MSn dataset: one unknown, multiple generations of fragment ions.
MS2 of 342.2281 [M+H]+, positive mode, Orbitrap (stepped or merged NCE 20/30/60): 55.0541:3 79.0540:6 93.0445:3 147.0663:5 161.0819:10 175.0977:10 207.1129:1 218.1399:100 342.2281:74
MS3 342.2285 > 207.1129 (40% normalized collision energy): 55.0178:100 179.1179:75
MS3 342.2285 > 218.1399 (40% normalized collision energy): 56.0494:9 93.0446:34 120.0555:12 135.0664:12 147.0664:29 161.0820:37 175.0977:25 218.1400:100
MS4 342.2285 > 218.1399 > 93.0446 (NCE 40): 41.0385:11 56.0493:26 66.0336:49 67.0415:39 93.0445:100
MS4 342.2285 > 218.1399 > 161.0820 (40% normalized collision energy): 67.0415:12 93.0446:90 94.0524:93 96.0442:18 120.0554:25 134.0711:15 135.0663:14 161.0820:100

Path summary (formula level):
C19H28N5O+ -(C8H12O)-> C11H16N5+ -(C3H7N)-> C8H9N4+
Formula	C19H27N5O
Smiles	O=C(CCC1CCCC1)N1CCCN(c2nnc3ccccn23)CC1
Name	3-CYCLOPENTYL-1-(4-{[1,2,4]TRIAZOLO[4,3-A]PYRIDIN-3-YL}-1,4-DIAZEPAN-1-YL)PROPAN-1-ONE
